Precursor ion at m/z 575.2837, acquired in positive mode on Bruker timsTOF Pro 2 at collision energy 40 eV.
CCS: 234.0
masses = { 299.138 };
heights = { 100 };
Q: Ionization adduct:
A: [2M+Na]+
Q: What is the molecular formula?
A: C15H20N2O3
Q: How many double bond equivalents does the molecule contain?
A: 7
